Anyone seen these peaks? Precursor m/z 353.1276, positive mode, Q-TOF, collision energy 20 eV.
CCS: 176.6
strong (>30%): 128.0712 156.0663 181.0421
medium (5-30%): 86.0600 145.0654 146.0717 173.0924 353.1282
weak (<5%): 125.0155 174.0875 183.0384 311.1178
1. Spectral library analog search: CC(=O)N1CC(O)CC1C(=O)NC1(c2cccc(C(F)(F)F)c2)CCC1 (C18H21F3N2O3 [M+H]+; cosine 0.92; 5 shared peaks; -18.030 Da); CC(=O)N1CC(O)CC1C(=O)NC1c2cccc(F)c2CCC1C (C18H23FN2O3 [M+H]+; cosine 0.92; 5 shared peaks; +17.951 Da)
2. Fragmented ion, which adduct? [M+H]+
3. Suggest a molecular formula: C17H21ClN2O4
4. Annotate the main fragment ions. 181.0421 C10H10ClO+, 173.0924 C7H13N2O3+, 156.0663 C7H10NO3+, 128.0712 C6H10NO2+, 86.0600 C4H8NO+
5. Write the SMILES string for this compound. c1(Cl)cccc2c1OCCCC2NC(=O)C1CC(O)CN1C(C)=O
